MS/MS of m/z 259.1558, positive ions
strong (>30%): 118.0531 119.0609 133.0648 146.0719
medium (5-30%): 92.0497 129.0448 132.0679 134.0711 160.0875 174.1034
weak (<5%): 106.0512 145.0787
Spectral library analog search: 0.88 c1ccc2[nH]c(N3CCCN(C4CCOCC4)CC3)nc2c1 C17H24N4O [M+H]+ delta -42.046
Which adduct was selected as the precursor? [M+H]+
Which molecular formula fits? C14H18N4O
Can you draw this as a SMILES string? n1c(N2CCCN(C(C)=O)CC2)[nH]c2ccccc12
Which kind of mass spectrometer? Bruker timsTOF Pro 2
CE: 60 eV
Collision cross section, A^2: 154.3
